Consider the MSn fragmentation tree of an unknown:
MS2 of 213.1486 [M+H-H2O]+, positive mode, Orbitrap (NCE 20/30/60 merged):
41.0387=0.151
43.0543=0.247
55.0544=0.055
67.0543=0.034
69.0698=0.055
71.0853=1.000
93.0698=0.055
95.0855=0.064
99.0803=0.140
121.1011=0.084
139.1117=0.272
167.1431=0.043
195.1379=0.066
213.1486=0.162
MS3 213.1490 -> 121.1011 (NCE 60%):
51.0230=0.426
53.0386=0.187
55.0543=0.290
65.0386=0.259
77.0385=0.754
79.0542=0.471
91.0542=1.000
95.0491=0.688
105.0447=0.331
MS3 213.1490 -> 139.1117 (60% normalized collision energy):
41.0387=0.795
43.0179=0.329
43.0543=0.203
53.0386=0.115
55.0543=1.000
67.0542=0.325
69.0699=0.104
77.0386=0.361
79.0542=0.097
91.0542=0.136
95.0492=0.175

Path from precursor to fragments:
C12H21O3+ -(C3H8O3)-> C9H13+
C12H21O3+ -(C3H6O2)-> C9H15O+
Formula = C12H22O4
Class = Organoheterocyclic compounds > Oxolanes
Smiles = CCC(O)C(C)C1CCC(C(C)C(=O)O)O1
